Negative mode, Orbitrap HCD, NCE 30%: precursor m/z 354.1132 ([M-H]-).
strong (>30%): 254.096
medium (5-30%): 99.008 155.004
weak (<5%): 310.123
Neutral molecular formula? C15H21N3O5S
Functional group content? carboxylic acid, amide, tertiary amine, sulfonamide, benzene ring, piperazine
2D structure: CN1CCN(S(=O)(=O)c2ccc(NC(=O)CCC(=O)O)cc2)CC1
